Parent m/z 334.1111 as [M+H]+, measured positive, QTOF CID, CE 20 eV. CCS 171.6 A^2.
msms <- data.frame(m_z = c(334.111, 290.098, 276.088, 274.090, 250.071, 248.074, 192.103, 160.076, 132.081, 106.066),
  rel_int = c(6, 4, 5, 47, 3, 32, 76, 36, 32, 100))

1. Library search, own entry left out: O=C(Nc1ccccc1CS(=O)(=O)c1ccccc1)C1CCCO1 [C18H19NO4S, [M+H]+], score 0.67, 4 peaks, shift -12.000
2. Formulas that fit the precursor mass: C17H19NO4S (+1.0 ppm), C10H16F5N5S (-2.5 ppm), C11H22Cl2FN3O3 (+4.8 ppm), C9H24ClN5O2S2 (-6.5 ppm); 66 CHNOPSFCl formulas within 10 ppm
3. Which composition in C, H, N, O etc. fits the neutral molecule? C17H19NO4S
4. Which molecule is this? N-{2-[(benzenesulfonyl)methyl]phenyl}-2-methoxypropanamide
5. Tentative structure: COC(C)C(=O)Nc1ccccc1CS(=O)(=O)c1ccccc1
